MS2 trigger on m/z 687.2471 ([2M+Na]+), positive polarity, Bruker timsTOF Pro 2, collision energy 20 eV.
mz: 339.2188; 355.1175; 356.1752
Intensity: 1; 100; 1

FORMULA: C16H17FN4O3
